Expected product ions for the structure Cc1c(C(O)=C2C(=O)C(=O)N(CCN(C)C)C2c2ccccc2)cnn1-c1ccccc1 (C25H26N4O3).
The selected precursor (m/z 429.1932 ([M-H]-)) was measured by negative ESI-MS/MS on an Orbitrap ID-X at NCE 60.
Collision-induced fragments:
> 30 %:
157.0762
5–30 %:
64.0187 92.0499
≤ 5 %:
116.0499
